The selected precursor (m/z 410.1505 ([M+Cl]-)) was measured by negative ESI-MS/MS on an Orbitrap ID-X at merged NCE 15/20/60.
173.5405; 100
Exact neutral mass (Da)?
375.1808
Top-ranked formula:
C20H21N7O
Hydrogen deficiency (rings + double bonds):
14
